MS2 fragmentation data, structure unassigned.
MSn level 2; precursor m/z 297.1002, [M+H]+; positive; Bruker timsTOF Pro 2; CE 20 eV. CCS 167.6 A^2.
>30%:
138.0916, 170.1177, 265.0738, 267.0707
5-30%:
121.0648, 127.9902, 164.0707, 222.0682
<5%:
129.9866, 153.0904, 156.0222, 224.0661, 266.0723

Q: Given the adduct [M+H]+, what is the neutral mass? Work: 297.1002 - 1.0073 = 296.0929 Da.
Taking C14H17ClN2O3 from the 39 candidates at 10 ppm (+0.5 ppm error, RDBE 7).
Explaining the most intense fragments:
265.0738 C13H14ClN2O2+, loss of methanol (CH4O)
222.0682 C12H13ClNO+, loss of C2H5NO2
170.1177 C9H16NO2+, loss of C5H2ClNO
164.0707 C9H10NO2+, loss of C5H8ClNO
138.0916 C8H12NO+, loss of C6H6ClNO2
127.9902 C5H3ClNO+, loss of C9H15NO2
121.0648 C8H9O+, loss of C6H9ClN2O2
Matched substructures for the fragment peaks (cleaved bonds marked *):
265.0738 *C(=O)C1C2CCC(C2)C1NC(=O)c1cc(Cl)c[nH]1
170.1177 *NC1C2CCC(C2)C1C(=O)OC
164.0707 *C(=O)NC1C2CCC(C2)C1C(*)=O
127.9902 *C(=O)c1cc(Cl)c[nH]1
Match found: C14H17ClN2O3 / COC(=O)C1C2CCC(C2)C1NC(=O)c1cc(Cl)c[nH]1
